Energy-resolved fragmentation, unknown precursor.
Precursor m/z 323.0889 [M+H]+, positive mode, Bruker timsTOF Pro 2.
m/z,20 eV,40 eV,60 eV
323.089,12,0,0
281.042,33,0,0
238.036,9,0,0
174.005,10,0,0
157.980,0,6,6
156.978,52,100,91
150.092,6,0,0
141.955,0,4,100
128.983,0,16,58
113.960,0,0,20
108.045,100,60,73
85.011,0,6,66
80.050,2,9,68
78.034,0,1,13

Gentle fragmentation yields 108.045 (C6H6NO+) as the main ion, while stronger fragmentation makes 141.955 (C5H2OS2+) the main ion.
1. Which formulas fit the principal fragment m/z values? 281.042 C12H13N2O2S2+, 156.978 C6H5OS2+, 141.955 C5H2OS2+, 128.983 C5H5S2+, 113.960 C4H2S2+, 108.045 C6H6NO+, 85.011 C4H5S+, 80.050 C5H6N+
2. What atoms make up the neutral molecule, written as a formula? C15H18N2O2S2
3. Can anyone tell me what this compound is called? 3-(methylsulfanyl)-N-[(2-propoxypyridin-3-yl)methyl]thiophene-2-carboxamide
4. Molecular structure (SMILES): CCCOc1ncccc1CNC(=O)c1sccc1SC
